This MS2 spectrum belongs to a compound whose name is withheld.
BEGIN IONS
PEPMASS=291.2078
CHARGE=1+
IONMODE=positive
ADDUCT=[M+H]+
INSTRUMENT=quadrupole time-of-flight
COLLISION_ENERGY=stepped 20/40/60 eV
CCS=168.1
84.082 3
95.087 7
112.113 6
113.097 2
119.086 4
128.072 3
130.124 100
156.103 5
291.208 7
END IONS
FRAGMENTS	156.103 C8H14NO2+, 130.124 C7H16NO+, 119.086 C9H11+, 112.113 C7H14N+, 95.087 C7H11+
FORMULA	C17H26N2O2
SMILES	Cc1ccc(CCNC(=O)N2CCCCC2CCO)cc1
